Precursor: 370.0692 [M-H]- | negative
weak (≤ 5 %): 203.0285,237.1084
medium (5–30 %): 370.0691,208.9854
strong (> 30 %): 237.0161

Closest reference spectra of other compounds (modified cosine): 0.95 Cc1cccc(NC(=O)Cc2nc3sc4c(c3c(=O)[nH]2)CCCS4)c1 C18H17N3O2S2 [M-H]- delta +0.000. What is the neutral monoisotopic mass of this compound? 371.0762. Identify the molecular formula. C18H17N3O2S2. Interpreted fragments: 237.0161 C10H9N2OS2-; 208.9854 C8H5N2OS2-. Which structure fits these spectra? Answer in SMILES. Cc1ccc(NC(=O)Cc2nc3sc4c(c3c(=O)[nH]2)CCCS4)cc1. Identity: N-(4-methylphenyl)-2-{3-oxo-8,10-dithia-4,6-diazatricyclo[7.4.0.0,2,7]trideca-1(9),2(7),5-trien-5-yl}acetamide. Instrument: Bruker timsTOF Pro 2. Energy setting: 20 eV. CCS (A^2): 191.8.
